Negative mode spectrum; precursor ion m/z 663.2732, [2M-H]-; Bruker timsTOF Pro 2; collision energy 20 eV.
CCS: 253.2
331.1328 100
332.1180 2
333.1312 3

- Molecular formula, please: C17H21ClN4O
- Peak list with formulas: 331.1328 C17H20ClN4O-
